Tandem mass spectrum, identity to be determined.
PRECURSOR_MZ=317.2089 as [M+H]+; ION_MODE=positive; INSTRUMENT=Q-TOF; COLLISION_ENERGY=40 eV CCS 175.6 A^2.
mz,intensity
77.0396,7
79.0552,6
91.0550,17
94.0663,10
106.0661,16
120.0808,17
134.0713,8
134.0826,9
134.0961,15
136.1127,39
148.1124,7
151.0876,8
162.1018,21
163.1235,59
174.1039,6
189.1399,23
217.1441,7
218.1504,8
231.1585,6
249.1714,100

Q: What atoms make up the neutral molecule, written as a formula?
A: C16H24N6O
Q: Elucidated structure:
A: COCc1n[nH]c(C2CN(CCn3cccn3)CC2C2CC2)n1
